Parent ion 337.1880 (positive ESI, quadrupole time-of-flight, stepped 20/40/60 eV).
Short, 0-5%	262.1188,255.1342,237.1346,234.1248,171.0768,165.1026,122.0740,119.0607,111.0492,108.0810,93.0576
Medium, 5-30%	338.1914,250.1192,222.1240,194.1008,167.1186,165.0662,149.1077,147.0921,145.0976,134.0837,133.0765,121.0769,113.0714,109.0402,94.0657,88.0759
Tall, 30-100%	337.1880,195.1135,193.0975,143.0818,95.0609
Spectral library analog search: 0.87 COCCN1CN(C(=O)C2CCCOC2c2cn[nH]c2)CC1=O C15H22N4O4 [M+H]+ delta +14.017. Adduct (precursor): [M+H]+. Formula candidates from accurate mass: C16H24N4O4 (+2.9 ppm), C15H28O8 (+6.9 ppm), C18H28ClF3 (-7.3 ppm); 29 CHNOPSFCl formulas within 10 ppm. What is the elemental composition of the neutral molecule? C16H24N4O4. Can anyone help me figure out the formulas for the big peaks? 195.1135 C10H15N2O2+; 193.0975 C10H13N2O2+; 149.1077 C9H13N2+; 143.0818 C6H11N2O2+; 95.0609 C5H7N2+. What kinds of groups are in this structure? amide; lactam; methoxy; pyrazole. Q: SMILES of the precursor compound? COCCN1CN(C(=O)C2CCCOC2c2cnn(C)c2)CC1=O.
